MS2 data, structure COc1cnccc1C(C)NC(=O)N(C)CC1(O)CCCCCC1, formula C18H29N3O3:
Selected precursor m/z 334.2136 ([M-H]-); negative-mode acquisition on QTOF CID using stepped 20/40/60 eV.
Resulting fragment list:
dominant (above 30% of base peak): 156.139 [C9H18NO-], 334.214 [C18H28N3O3-]. intermediate (5-30%): 78.035 [C5H4N-], 108.045 [C6H6NO-], 138.129 [C9H16N-], 145.040 [C8H5N2O-], 177.067 [C9H9N2O2-], 222.125 [C11H16N3O2-].
CCS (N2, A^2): 185.8
